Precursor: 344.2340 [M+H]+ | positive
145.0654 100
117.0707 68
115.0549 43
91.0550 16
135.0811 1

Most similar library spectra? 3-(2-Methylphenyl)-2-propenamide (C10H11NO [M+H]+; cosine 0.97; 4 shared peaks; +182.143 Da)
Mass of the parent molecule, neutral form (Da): 343.2260
Composition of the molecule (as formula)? C20H29N3O2
Do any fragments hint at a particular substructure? 91.0550 = benzyl/tropylium
Translate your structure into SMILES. CC(C)(C)NC(=O)N1CCC(NC(=O)c2ccc3c(c2)CCC3)CC1
MS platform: Bruker timsTOF Pro 2
CE: 60 eV
CCS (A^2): 190.9
